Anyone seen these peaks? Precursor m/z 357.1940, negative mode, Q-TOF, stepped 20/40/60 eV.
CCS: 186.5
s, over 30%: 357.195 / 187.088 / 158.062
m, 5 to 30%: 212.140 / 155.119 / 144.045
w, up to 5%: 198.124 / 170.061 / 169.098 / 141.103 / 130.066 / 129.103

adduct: [M-H]-
formula: C19H26N4O3
rdbe: 9
groups: amide, lactam, primary amine, benzene ring, pyrrolidine
smiles: CC(C)CC(NC(=O)CN)C(=O)N1CCC2(C1)C(=O)Nc1ccccc12
name: 2-amino-N-[(2S)-4-methyl-1-oxo-1-{2-oxo-1,2-dihydrospiro[indole-3,3'-pyrrolidin]-1'-yl}pentan-2-yl]acetamide
